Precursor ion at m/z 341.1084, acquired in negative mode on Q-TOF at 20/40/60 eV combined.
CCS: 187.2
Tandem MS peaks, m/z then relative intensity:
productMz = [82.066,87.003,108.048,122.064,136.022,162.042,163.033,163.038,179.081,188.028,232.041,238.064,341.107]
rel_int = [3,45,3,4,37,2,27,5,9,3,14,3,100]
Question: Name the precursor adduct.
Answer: [M-H]-
Question: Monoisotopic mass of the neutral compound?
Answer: 342.1150
Question: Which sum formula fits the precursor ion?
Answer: C17H17N4O2S-
Question: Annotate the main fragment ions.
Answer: 188.028 C9H6N3S-, 179.081 C9H11N2O2-, 163.033 C8H7N2S-, 87.003 C2H3N2S-
Question: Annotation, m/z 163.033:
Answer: C8H7N2S-
Question: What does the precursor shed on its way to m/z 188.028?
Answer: C8H11NO2
Question: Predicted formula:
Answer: C17H18N4O2S
Question: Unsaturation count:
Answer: 11
Question: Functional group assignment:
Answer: urea, benzene ring, furan
Question: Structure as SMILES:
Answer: Cc1ccc(C(C)NC(=O)NCc2nnc(-c3ccccc3)s2)o1
